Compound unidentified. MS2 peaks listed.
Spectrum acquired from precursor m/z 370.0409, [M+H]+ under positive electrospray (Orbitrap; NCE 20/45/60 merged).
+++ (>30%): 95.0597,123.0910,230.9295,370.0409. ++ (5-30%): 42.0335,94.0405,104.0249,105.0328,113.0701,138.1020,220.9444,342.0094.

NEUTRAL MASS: 369.0338
PRECURSOR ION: C14H17IN3O+
FRAGMENTS: 342.0094 C12H13IN3O+; 230.9295 C7H4IO+; 138.1020 C7H12N3+; 123.0910 C7H11N2+; 105.0328 C7H5O+; 95.0597 C5H7N2+
NEUTRAL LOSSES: C2H4 (ethylene) to 342.0094
DIAGNOSTIC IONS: 105.0328 = benzoyl
FORMULA: C14H16IN3O
RDBE: 8
GROUPS: amide, benzene ring, pyrazole
SMILES: c1ccc(I)cc1C(=O)Nc1c(C)nn(CC)c1C
